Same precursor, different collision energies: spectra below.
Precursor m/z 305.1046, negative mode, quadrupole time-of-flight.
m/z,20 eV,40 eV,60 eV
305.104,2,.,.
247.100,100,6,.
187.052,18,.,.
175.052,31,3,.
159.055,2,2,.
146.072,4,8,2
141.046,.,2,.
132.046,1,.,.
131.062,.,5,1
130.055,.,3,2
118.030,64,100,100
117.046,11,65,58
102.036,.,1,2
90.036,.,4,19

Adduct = [M-H]-
Fragments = 187.052 C10H7N2O2-, 175.052 C9H7N2O2-, 118.030 C7H4NO-, 117.046 C7H5N2-, 90.036 C6H4N-
Formula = C17H14N4O2
Smiles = N#Cc1ccc(OCC(=O)NCc2nc3ccccc3[nH]2)cc1
